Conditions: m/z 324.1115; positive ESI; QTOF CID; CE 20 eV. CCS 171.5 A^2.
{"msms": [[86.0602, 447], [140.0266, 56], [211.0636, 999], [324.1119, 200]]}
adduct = [M+H]+
candidate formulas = C9H21F3N3O2PS (-0.6 ppm), C15H18ClN3O3 (+1.7 ppm), C14H18N3O4P (+2.3 ppm), C11H19F2N5S2 (-2.4 ppm), C13H22FNO3S2 (+5.3 ppm); 55 CHNOPSFCl formulas within 10 ppm
formula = C15H18ClN3O3
fragments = 211.0636 C10H12ClN2O+, 140.0266 C7H7ClN+, 86.0602 C4H8NO+
smiles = O=C(NC1CCN(c2ccccc2Cl)C1=O)C1COCCN1
